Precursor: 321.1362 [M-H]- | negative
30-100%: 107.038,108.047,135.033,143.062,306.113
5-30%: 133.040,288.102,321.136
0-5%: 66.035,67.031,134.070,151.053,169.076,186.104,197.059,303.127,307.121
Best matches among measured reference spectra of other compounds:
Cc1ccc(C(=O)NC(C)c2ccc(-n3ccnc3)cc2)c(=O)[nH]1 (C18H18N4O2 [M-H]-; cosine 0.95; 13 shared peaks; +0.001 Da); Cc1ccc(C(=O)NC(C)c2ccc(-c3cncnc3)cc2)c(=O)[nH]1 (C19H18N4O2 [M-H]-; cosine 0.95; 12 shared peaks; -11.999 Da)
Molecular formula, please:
C18H18N4O2
Fragment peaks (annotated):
306.113 C17H14N4O2-; 288.102 C17H12N4O-; 143.062 C9H7N2-; 133.040 C7H5N2O-; 108.047 C6H6NO-; 67.031 C3H3N2-
Annotated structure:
c1(=O)[nH]c(C)ccc1C(=O)NC(C)c1cccc(-n2ccnc2)c1
Instrument:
Bruker timsTOF Pro 2
Collision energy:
40 eV
CCS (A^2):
183.6
